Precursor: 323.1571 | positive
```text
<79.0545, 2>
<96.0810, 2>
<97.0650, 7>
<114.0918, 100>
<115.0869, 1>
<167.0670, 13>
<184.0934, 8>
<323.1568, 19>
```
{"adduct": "[M+H]+", "formula": "C17H20F2N2O2", "smiles": "O=C(NC1CC2CCC1O2)NC(c1cc(F)ccc1F)C1CC1", "instrument": "Bruker timsTOF Pro 2", "collision_energy": "20 eV", "ccs": "174.1"}
